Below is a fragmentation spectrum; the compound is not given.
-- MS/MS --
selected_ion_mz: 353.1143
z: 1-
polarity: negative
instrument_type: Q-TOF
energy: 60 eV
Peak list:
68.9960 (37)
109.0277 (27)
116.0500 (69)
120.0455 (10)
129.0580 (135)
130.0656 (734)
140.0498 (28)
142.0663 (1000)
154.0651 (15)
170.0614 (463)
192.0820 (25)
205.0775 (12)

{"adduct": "[M-H]-", "formula": "C17H17F3N2O3", "smiles": "Cc1cc2ccccc2n1CC(=O)N1CCC(C(=O)O)(C(F)(F)F)C1"}
